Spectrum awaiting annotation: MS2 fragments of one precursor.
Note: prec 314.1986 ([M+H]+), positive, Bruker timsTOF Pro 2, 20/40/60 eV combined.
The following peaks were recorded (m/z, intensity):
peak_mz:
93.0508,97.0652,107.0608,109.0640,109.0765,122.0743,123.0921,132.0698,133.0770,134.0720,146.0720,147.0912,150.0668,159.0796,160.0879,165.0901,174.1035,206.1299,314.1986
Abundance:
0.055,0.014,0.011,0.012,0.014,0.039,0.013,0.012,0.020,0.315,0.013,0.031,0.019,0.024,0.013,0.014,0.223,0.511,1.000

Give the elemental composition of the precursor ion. C17H24N5O+. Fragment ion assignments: 206.1299 C11H16N3O+; 174.1035 C10H12N3+; 147.0912 C9H11N2+; 134.0720 C7H8N3+. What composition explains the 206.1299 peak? C11H16N3O+. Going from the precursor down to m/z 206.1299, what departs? C6H8N2. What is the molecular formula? C17H23N5O. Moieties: methoxy; aniline nitrogen; pyridine; pyrrolidine; pyrimidine. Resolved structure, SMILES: COC1CC(CNc2ccnc(C)c2)N(c2cc(C)ncn2)C1. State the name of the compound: N-{[(2S,4S)-4-methoxy-1-(6-methylpyrimidin-4-yl)pyrrolidin-2-yl]methyl}-2-methylpyridin-4-amine.
